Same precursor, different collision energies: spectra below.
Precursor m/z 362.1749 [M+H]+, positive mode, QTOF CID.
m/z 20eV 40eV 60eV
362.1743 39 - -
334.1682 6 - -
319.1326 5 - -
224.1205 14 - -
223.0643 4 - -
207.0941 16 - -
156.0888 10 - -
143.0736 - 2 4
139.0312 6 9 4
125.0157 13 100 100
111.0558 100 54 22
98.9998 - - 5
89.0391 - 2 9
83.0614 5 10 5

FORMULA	C18H24ClN5O
SMILES	NCCn1cc(C(=O)NCC2(c3ccc(Cl)cc3)CCCCC2)nn1
